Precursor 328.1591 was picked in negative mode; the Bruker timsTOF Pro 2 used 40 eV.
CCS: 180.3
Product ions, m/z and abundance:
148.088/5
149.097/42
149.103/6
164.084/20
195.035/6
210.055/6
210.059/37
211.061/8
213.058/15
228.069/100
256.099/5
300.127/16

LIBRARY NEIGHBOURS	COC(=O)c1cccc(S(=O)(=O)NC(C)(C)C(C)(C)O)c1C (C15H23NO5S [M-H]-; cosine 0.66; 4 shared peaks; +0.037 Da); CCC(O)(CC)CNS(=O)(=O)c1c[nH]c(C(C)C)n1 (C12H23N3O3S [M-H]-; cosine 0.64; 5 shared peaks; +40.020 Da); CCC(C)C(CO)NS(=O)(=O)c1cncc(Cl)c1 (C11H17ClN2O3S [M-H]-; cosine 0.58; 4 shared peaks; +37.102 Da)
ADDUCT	[M-H]-
FORMULA	C16H27NO4S
NEUTRAL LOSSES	C2H4 (ethylene) to 300.127
RDBE	4
SMILES	CCOc1cc(C)c(C(C)C)cc1S(=O)(=O)NC(CC)CO
